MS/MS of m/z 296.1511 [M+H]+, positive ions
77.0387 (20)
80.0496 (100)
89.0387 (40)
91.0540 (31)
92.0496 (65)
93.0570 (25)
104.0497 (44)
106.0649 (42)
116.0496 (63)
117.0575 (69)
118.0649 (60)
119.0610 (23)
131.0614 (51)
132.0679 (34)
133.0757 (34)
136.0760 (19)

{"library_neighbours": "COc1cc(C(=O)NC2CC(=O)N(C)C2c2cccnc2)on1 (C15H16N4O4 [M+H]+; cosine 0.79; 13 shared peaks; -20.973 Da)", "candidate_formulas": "C16H17N5O (+1.7 ppm), C12H22FNO6 (+2.4 ppm), C13H23F2NO2S (+7.0 ppm); 20 CHNOPSFCl formulas within 10 ppm", "formula": "C16H17N5O", "precursor_ion": "C16H18N5O+", "fragments": "117.0575 C8H7N+; 92.0496 C6H6N+; 80.0496 C5H6N+", "smiles": "O=C(CCCn1cccc1)Nc1ccccc1-n1ccnn1", "instrument": "Bruker timsTOF Pro 2", "collision_energy": "60 eV", "ccs": "160.6"}
